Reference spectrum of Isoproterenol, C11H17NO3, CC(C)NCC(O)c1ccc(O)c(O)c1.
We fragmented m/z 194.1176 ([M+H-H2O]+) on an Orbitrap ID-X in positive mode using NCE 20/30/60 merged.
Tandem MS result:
strong (>30%): 107.049 [C7H7O+] 135.044 [C8H7O2+] 152.071 [C8H10NO2+] 194.118 [C11H16NO2+]
medium (5-30%): 79.054 [C6H7+] 81.033 [C5H5O+] 95.049 [C6H7O+] 106.065 [C7H8N+] 109.028 [C6H5O2+] 134.060 [C8H8NO+]
weak (<5%): 41.039 [C3H5+] 44.049 [C2H6N+] 114.091
